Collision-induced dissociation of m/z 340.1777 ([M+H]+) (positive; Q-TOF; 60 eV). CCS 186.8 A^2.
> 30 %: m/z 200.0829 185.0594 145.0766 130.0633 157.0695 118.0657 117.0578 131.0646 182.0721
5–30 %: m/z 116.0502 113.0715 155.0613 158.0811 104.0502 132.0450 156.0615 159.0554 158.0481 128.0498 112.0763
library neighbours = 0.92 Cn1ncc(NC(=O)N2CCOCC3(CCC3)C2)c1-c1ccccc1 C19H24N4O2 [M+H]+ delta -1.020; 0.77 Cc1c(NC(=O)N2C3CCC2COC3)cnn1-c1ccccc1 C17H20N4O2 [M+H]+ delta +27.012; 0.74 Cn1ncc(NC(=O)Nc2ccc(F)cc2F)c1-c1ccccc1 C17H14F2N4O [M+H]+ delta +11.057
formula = C18H21N5O2
groups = lactam, urea, benzene ring, pyrrolidine, pyrazole
smiles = C(=O)(Nc1cnn(C)c1-c1ccccc1)N1CCC2(CNC(=O)C2)C1
name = N-(1-methyl-5-phenyl-1H-pyrazol-4-yl)-8-oxo-2,7-diazaspiro[4.4]nonane-2-carboxamide
